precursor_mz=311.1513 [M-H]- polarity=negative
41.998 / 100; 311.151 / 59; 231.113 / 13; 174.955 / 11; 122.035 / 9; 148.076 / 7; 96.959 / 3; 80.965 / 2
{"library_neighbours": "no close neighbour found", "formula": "C17H20N4O2", "diagnostic_ions": "41.998 = cyanate", "name": "N-{3-[(3,4-dimethylbenzoyl)amino]propyl}-2-pyrazinecarboxamide", "smiles": "Cc1ccc(C(=O)NCCCNC(=O)c2cnccn2)cc1C", "instrument": "Orbitrap ID-X", "collision_energy": "NCE 30%"}
